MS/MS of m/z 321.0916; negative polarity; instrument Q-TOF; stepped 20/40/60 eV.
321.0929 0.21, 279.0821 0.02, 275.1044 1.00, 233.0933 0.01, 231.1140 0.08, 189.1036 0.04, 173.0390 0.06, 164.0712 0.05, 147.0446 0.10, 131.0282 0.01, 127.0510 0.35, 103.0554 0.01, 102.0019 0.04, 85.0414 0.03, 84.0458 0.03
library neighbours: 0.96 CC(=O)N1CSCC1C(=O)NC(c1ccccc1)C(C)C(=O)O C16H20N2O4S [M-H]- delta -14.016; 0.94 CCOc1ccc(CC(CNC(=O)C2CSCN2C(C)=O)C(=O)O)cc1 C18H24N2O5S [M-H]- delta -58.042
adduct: [M-H]-
formula: C15H18N2O4S
precursor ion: C15H17N2O4S-
smiles: c1cccc(C(CC(=O)O)NC(=O)C2CSCN2C(C)=O)c1
name: 3-[(3-acetyl-1,3-thiazolidin-4-yl)formamido]-3-phenylpropanoic acid
